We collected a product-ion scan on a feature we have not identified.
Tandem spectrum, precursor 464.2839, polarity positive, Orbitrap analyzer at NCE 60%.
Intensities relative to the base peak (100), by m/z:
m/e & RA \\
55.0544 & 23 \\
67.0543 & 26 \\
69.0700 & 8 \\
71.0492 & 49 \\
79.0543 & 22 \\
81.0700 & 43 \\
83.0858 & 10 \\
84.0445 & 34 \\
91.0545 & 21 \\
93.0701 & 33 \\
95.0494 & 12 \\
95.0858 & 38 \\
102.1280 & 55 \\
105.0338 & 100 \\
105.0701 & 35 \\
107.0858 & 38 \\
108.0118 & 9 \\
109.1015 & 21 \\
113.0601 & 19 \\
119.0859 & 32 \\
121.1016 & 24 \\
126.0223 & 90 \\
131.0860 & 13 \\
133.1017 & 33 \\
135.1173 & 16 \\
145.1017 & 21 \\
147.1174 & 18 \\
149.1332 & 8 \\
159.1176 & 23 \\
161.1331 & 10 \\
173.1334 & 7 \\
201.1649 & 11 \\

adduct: [M+H-2H2O]+
formula: C26H45NO6S
np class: Terpenoids / Steroids
smiles: CC(CCC(=O)NCCS(=O)(=O)O)C1CCC2C3C(O)CC4CC(O)CCC4(C)C3CCC12C
